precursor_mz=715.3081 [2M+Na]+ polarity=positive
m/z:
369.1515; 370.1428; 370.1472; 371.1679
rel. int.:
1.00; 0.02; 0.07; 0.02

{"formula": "C18H20F2N4O", "instrument": "Bruker timsTOF Pro 2", "collision_energy": "20 eV"}
